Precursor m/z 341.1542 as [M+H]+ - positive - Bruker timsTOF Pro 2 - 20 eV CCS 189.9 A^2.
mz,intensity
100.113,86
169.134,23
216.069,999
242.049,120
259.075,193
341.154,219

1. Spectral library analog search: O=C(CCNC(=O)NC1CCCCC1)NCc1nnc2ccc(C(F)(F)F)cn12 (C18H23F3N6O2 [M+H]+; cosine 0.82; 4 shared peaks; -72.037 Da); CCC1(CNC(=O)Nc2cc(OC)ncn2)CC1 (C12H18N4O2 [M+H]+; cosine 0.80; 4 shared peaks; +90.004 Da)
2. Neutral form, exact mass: 340.1457
3. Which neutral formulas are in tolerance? C16H21F5O2 (+2.2 ppm), C13H23ClF2N4O2 (-2.5 ppm), C16H24N2O4S (+3.7 ppm), C13H22F2N2O6 (+6.9 ppm), C20H16N6 (+9.6 ppm); 57 CHNOPSFCl formulas within 10 ppm
4. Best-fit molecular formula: C16H24N2O4S
5. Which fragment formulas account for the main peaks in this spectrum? 259.075 C10H15N2O4S+; 242.049 C10H12NO4S+; 216.069 C9H14NO3S+
6. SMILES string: CS(=O)(=O)c1ccc(OCCNC(=O)NC2CCCCC2)cc1
